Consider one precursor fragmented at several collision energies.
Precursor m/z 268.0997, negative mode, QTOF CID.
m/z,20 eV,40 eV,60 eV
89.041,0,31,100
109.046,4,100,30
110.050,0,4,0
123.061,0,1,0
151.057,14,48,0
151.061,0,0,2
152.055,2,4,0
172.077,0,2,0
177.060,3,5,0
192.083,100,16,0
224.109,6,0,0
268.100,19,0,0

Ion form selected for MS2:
[M-H]-
Fragment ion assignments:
192.083 C11H11FNO-, 109.046 C7H6F-
Elemental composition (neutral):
C13H16FNO4
SMILES:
COCC(C)(NC(=O)c1cc(C)cc(F)c1)C(=O)O
